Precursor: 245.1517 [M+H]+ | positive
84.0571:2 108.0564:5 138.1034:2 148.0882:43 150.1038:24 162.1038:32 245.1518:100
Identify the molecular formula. C12H16N6. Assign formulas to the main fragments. 162.1038 C9H12N3+, 150.1038 C8H12N3+, 148.0882 C8H10N3+, 108.0564 C5H6N3+. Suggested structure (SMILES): Cc1nc(C2CCCCN2c2ncccn2)n[nH]1. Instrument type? Bruker timsTOF Pro 2. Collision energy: 20 eV. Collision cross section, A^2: 152.4.
